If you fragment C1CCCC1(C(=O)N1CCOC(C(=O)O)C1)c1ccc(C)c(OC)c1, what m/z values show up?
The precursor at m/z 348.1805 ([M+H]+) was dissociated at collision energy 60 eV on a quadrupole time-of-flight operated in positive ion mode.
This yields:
(67.054 40) (C5H7+)
(77.038 23) (C6H5+)
(79.054 36) (C6H7+)
(91.054 58) (C7H7+)
(103.054 58) (C8H7+)
(105.070 141) (C8H9+)
(120.057 89) (C8H8O+)
(133.065 26) (C9H9O+)
(135.081 999) (C9H11O+)
(148.089 43) (C10H12O+)
Ion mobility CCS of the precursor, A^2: 179.3
